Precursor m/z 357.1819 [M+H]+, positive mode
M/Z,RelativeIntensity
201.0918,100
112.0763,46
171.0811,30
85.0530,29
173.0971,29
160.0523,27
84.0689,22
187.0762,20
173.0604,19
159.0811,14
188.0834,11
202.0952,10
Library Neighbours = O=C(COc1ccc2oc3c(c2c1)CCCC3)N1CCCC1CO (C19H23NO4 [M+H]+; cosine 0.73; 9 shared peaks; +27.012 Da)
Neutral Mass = 356.1736
Formula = C20H24N2O4
Smiles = O=C(COc1ccc2oc3c(c2c1)CCCC3)NCCNC(=O)C1CC1
Name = N-[2-(cyclopropylformamido)ethyl]-2-{8-oxatricyclo[7.4.0.0,2,7]trideca-1(9),2,4,6-tetraen-4-yloxy}acetamide
Instrument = Bruker timsTOF Pro 2
Collision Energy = 60 eV
Ccs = 197.8
